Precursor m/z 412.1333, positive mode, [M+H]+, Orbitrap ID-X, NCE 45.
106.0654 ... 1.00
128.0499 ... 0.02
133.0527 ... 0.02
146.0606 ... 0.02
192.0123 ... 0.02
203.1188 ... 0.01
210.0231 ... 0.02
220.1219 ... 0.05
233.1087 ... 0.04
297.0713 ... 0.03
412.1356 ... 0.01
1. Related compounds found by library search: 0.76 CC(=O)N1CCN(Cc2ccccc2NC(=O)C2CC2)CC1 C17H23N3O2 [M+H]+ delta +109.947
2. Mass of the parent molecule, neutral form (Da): 411.1253
3. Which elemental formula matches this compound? C21H21N3O4S
4. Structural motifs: amide, aniline nitrogen, sulfonamide, benzene ring, pyridine, morpholine
5. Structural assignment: O=C(Cc1ccc(NS(=O)(=O)c2cccc3cccnc23)cc1)N1CCOCC1
